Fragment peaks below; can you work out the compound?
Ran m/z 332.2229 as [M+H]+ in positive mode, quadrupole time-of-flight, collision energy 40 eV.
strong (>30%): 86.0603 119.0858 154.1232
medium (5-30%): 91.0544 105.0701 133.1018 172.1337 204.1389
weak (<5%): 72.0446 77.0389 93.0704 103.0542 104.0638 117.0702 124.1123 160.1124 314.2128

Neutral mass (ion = [M+H]+): 332.2229 - 1.0073 = 331.2156 Da.
The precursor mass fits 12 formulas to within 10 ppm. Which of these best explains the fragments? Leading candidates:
C13H29N7OS +0.6 ppm, 90%
C20H29NO3 +2.7 ppm, 99%
C14H30N5O2P +5.8 ppm, 93%
C13H26FN7O2 +7.3 ppm, 93%
C15H27F2N5O -8.3 ppm, 90%
Fragment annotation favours C20H29NO3, with a +2.7 ppm error and RDBE of 7.
Observed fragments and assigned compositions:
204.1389 C13H18NO+, loss of C7H12O2
172.1337 C9H18NO2+, loss of C11H12O
160.1124 C11H14N+, loss of C9H16O3
154.1232 C9H16NO+, loss of C11H14O2
133.1018 C10H13+, loss of C10H17NO3
119.0858 C9H11+, loss of C11H19NO3
105.0701 C8H9+, loss of C12H21NO3
91.0544 C7H7+, loss of C13H23NO3; benzyl/tropylium
86.0603 C4H8NO+, loss of C16H22O2
Matched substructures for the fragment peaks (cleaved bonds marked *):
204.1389 *CCN(*)C(=O)CCc1ccc(CC)cc1
172.1337 *N1CCOCC1C1CCCC1O
154.1232 *C1CCCC1C1COCCN1*
133.1018 *CCc1ccc(CC)cc1
The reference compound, CCc1ccc(CCC(=O)N2CCOCC2C2CCCC2O)cc1, has the formula C20H29NO3.
